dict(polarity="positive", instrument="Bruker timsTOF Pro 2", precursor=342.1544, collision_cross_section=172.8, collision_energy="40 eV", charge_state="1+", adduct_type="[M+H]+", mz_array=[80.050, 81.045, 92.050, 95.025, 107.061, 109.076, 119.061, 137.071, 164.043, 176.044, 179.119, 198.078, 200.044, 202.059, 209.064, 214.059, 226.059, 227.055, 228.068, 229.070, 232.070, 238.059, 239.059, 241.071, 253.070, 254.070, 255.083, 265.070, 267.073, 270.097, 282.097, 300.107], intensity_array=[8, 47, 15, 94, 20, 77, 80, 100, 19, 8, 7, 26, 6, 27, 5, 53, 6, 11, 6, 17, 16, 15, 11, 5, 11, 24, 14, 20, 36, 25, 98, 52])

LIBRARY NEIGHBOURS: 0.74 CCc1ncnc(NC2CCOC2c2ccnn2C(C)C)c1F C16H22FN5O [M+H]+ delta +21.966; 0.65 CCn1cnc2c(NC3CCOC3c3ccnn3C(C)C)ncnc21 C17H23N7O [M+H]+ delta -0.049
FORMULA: C15H18F3N5O
FRAGMENTS: 282.097 C12H11F3N5+; 137.071 C7H9N2O+; 95.025 C4H3N2O+
RDBE: 8
SMILES: CC(C)n1nccc1C1OCCC1Nc1ccc(C(F)(F)F)nn1
